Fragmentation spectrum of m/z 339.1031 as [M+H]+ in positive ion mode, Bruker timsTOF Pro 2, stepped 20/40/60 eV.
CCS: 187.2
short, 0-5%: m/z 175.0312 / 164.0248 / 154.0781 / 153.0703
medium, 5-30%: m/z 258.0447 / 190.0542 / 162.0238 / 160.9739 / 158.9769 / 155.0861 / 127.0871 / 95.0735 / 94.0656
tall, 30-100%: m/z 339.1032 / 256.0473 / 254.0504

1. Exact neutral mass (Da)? 338.0953
2. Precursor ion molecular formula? C17H21Cl2N2O+
3. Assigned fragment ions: 254.0504 C13H14Cl2N+; 190.0542 C12H11Cl+; 162.0238 C10H7Cl+; 155.0861 C12H11+; 154.0781 C12H10+; 127.0871 C6H11N2O+; 95.0735 C6H9N+; 94.0656 C6H8N+
4. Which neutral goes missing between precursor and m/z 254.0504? C4H7NO
5. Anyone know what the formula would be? C17H20Cl2N2O
6. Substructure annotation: amide, tertiary amine, benzene ring, aryl chloride
7. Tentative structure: C=CCNC(=O)CN1CCC(=Cc2cc(Cl)ccc2Cl)CC1
